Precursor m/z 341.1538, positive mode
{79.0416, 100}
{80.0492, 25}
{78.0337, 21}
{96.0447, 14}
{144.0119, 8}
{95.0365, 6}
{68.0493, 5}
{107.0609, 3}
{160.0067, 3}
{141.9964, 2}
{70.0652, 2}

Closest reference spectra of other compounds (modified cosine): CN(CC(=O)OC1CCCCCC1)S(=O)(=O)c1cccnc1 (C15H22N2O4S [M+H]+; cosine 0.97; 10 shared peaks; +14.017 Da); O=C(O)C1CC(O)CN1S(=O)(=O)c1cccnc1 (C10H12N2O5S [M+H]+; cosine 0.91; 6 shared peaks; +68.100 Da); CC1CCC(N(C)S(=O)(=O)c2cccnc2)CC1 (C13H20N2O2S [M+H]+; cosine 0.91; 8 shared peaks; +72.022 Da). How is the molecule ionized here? [M+H]+. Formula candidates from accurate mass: C13H25FN2O5S (-0.9 ppm), C16H24N2O4S (+2.5 ppm), C14H26FO6P (+4.2 ppm), C18H22F2O4 (-6.2 ppm), C21H24O2S (-9.3 ppm); 59 CHNOPSFCl formulas within 10 ppm. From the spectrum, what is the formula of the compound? C16H24N2O4S. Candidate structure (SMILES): CN(CC(=O)OC1CCCCCCC1)S(=O)(=O)c1cccnc1. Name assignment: cyclooctyl 2-(N-methylpyridine-3-sulfonamido)acetate. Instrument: Bruker timsTOF Pro 2. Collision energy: 60 eV. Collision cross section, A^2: 187.4.
